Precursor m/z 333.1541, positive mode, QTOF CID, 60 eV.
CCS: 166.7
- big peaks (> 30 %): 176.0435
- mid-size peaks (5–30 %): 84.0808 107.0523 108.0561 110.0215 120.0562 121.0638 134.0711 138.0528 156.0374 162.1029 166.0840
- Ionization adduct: [M+H]+
- Neutral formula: C14H19F3N4O2
- Structural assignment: CCOC(=O)c1nccc(N2CCCC(NCC(F)(F)F)C2)n1
